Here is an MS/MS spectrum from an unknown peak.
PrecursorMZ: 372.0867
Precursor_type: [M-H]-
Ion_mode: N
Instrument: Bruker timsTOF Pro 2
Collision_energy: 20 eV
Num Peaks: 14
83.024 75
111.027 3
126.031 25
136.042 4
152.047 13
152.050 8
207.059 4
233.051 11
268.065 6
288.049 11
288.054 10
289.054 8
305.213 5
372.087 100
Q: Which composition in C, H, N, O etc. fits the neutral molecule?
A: C17H16ClN5O3
Q: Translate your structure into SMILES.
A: C(=O)(Nc1ccon1)N1CCCC(c2nc(-c3ccc(Cl)cc3)no2)C1
Q: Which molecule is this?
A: 3-[3-(4-chlorophenyl)-1,2,4-oxadiazol-5-yl]-N-(1,2-oxazol-3-yl)piperidine-1-carboxamide
